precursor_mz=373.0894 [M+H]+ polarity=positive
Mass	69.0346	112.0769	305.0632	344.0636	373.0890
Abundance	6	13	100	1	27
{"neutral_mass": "372.0814", "candidate_formulas": "C15H20N2O5S2 (+2.0 ppm), C14H16F4O7 (-2.9 ppm), C12H21F5O3S2 (-8.3 ppm), C11H22FN4O3PS2 (-9.1 ppm); 161 CHNOPSFCl formulas within 10 ppm", "formula": "C15H20N2O5S2", "fragments": "305.0632 C11H17N2O4S2+, 112.0769 C6H10NO+, 69.0346 C4H5O+", "smiles": "c1(S(C)(=O)=O)ccc(C)c(S(=O)(=O)N2CCN(C(=O)C3CC3)C2)c1", "instrument": "Bruker timsTOF Pro 2", "collision_energy": "20 eV", "ccs": "173.2"}
